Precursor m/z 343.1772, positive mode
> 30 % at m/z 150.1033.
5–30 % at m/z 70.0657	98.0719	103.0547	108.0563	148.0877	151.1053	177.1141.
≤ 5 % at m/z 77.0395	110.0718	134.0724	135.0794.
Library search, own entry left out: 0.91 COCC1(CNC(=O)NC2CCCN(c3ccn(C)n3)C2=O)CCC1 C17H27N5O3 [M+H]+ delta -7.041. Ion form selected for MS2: [M+H]+. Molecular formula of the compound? C18H22N4O3. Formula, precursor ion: C18H23N4O3+. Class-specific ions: 77.0395 = phenyl. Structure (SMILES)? Cn1ccc(N2CCCC(NC(=O)C(O)Cc3ccccc3)C2=O)n1. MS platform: Bruker timsTOF Pro 2. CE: 60 eV. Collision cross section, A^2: 180.2.
